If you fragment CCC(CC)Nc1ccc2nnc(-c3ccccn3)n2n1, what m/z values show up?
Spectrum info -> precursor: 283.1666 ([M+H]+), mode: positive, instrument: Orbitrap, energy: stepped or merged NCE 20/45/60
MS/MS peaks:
+++, > 30 %: 54.0338 [C3H4N+]	213.0887 [C10H9N6+]	283.1672 [C15H19N6+]
++, 5–30 %: 96.0444	105.0447
+, ≤ 5 %: 81.0447	107.0604	198.0776 [C10H8N5+]
